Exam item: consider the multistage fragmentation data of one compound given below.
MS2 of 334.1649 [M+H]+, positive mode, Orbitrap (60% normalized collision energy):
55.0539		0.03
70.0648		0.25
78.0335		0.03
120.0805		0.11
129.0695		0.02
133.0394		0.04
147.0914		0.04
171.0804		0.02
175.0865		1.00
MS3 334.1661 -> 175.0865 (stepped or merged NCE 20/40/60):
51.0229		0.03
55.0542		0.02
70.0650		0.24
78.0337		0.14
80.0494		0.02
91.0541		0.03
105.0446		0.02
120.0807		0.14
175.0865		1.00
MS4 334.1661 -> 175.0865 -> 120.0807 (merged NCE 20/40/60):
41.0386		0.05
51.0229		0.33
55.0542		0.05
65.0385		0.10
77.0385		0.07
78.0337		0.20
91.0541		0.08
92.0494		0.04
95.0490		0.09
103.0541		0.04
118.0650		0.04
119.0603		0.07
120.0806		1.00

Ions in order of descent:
C19H20N5O+ -(C9H9N3)-> C10H11N2O+ -(C2HNO)-> C8H10N+
Best-fit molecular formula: C19H19N5O. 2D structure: O=C(Nc1cccc(-c2ccn[nH]2)c1)c1ccc(N2CCCC2)nc1.
